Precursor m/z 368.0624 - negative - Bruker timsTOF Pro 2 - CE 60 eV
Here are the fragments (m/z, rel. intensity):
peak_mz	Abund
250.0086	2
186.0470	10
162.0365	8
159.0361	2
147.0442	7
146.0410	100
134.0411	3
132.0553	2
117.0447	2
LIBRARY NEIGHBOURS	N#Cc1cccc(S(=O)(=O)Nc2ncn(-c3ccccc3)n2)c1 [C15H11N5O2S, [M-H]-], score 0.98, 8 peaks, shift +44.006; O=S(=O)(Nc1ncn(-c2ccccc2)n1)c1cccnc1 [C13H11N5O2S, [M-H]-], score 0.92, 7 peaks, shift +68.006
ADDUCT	[M-H]-
CANDIDATE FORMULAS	C17H12FN5O2S (+0.3 ppm), C10H15ClF2N7O2P (+4.2 ppm), C9H16F5N5OS2 (-5.3 ppm); 138 CHNOPSFCl formulas within 10 ppm
FORMULA	C17H12FN5O2S
FRAGMENTS	146.0410 C9H5FN-
SMILES	O=S(=O)(Nc1ncn(-c2ccccc2)n1)c1cnc2ccc(F)cc2c1
NAME	6-fluoro-N-(1-phenyl-1H-1,2,4-triazol-3-yl)quinoline-3-sulfonamide
